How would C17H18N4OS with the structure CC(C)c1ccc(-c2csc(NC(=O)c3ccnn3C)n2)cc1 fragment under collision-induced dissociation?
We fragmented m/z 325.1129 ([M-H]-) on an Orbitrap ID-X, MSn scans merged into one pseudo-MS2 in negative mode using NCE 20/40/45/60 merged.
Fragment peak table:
strong (>30%): 325.1126 149.0467
medium (5-30%): 216.0724 175.0585 160.0353 159.0274 81.0457 54.0347
weak (<5%): 243.0593 227.0284 201.0492 41.9984
